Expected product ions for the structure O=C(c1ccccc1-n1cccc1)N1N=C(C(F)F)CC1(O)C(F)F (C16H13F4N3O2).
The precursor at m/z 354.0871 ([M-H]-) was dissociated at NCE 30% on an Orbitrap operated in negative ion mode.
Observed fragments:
+++ (above 30% of base peak): 286.0674
++ (5-30%): 117.0151 / 167.0228 [C5H3F4N2-]
+ (below 5%): 66.0343 [C4H4N-] / 142.0654 [C10H8N-] / 145.0211 / 266.0723 [C15H9FN3O-] / 314.0737 [C16H10F2N3O2-]
